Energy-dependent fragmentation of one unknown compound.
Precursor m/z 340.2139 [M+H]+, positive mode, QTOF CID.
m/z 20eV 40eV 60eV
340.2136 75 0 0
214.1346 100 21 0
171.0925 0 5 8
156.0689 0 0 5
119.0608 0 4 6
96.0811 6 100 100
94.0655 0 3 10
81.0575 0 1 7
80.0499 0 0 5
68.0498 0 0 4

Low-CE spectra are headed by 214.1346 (C13H16N3+); high-CE spectra are headed by 96.0811 (C6H10N+).
FRAGMENTS: 214.1346 C13H16N3+; 96.0811 C6H10N+; 94.0655 C6H8N+
FORMULA: C19H25N5O
SMILES: CCCCc1noc(CN2CCC(c3nc4ccccc4[nH]3)CC2)n1
